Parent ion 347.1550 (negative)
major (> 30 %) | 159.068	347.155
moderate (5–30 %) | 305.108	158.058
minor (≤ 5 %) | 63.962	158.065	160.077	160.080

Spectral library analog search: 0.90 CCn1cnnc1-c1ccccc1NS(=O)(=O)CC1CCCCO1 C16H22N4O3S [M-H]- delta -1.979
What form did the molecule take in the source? [M-H]-
Empirical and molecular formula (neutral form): C17H24N4O2S
Determine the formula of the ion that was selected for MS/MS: C17H23N4O2S-
Which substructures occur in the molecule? aniline nitrogen; sulfonamide; benzene ring
Give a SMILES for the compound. N(c1ccccc1-c1nncn1C(C)C)S(=O)(=O)CC1CCCC1
Which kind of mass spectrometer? Bruker timsTOF Pro 2
CE: 40 eV
Collision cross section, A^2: 181.6
